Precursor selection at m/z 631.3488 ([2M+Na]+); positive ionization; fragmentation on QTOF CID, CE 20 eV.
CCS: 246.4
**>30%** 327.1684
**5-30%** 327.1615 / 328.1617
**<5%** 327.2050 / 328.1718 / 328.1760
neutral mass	304.1787
formula	C17H24N2O3
fragments	327.1684 C17H24N2NaO3+
